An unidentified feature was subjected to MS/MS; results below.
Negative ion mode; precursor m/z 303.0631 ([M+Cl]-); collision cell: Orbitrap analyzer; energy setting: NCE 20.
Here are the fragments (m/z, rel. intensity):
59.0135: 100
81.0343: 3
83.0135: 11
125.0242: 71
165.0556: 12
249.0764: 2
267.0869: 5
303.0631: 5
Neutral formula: C13H16O6. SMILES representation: O=C1CC(O)C(C(O)C(O)C(O)c2ccccc2)O1. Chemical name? (4R,5S)-4-hydroxy-5-[(1S,2R,3R)-1,2,3-trihydroxy-3-phenylpropyl]oxolan-2-one.
